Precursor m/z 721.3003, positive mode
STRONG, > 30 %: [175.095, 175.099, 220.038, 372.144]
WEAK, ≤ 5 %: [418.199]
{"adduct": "[2M+Na]+", "formula": "C19H19N5O2", "fragments": "220.038 C12H7NNaO2+", "smiles": "c12nnc(CC)n1CCN(C(=O)c1ccc(-c3ccccc3)[nH]c1=O)C2", "name": "3-{3-ethyl-5H,6H,7H,8H-[1,2,4]triazolo[4,3-a]pyrazine-7-carbonyl}-6-phenyl-1,2-dihydropyridin-2-one", "instrument": "Bruker timsTOF Pro 2", "collision_energy": "60 eV", "ccs": "262.9"}
